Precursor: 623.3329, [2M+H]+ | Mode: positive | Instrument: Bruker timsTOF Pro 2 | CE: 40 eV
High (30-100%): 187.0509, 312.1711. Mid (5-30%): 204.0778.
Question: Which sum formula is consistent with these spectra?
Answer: C18H21N3O2
Question: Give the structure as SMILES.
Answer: Cc1noc(-c2ccccc2C(=O)NC2CC23CCCCC3)n1
